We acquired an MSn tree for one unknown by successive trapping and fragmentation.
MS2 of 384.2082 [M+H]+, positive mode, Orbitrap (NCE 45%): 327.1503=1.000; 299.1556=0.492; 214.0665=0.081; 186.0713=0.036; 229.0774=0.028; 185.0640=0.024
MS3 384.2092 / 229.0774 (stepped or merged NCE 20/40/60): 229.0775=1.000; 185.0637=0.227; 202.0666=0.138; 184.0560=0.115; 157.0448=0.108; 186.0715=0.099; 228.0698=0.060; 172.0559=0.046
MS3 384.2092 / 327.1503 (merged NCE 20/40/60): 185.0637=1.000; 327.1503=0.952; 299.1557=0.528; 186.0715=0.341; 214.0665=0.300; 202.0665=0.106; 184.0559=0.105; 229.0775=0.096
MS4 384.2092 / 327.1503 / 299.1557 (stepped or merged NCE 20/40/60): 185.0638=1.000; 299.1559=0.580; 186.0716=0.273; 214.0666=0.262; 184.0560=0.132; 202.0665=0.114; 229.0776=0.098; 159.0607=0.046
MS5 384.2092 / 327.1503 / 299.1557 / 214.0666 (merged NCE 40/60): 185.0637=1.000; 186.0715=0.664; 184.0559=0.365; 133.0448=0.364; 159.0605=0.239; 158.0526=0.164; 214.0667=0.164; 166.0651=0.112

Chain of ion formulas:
C22H27FN3O2+, minus C9H17NO gives C13H10FN2O+
C22H27FN3O2+, minus C3H7N gives C19H20FN2O2+, minus CO gives C18H20FN2O+, minus C5H11N gives C13H9FNO+
Q: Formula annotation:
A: C22H26FN3O2
Q: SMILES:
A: c1cc(-c2cc(C(=O)NC3CC3)cc(F)c2C)ncc1C(=O)NCC(C)(C)C
Q: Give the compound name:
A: Losmapimod
